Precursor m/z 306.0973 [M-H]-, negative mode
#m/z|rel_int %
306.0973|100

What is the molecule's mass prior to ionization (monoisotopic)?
307.1045
Candidate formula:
C14H12F3N5
Instrument:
Orbitrap ID-X
CE:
20% (normalized)
